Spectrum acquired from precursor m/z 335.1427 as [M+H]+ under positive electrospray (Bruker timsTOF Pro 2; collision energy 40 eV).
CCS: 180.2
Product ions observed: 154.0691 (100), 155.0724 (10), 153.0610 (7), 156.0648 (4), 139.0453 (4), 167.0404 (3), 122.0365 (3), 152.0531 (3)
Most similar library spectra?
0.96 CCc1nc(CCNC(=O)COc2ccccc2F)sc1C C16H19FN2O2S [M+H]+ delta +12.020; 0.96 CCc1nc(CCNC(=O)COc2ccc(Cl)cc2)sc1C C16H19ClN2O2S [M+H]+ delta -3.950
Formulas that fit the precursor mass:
C8H24FN6O3PS (+0.6 ppm), C17H22N2O3S (+0.9 ppm), C13H23F4O3P (+10.0 ppm); 62 CHNOPSFCl formulas within 10 ppm
Chemical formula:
C17H22N2O3S
2D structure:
CCc1nc(CCNC(=O)COc2ccccc2OC)sc1C
